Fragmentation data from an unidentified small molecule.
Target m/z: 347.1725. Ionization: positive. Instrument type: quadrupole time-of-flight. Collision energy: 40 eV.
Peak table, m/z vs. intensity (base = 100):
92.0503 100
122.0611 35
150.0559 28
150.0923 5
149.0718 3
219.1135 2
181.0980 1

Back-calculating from [M+H]+, 347.1725 - 1.0073 yields a neutral mass of 346.1652 Da.
Even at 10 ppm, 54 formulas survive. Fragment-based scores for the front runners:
C14H23FN4O5 -0.1 ppm, 100%
C10H22N10O2S +1.2 ppm, 100%
C17H22N4O4 +3.2 ppm, 100%
C17H23ClN6 -5.9 ppm, 100%
Candidates C17H22N4O4 and C17H23ClN6 explain the spectrum equally; C17H22N4O4 is correct (+3.2 ppm, RDBE 9).
Here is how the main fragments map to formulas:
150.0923 C9H12NO+, loss of C8H11N3O3
150.0559 C8H8NO2+, loss of C9H15N3O2
122.0611 C7H8NO+, loss of C10H15N3O3
92.0503 C6H6N+, loss of C11H17N3O4
Bond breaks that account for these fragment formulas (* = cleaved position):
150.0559 *C(=O)c1ncc(C)cc1OC
122.0611 *c1ncc(C)cc1OC
92.0503 *c1cc(C)cnc1*
These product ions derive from CCn1cc(OC2COCC2NC(=O)c2ncc(C)cc2OC)cn1, molecular formula C17H22N4O4.
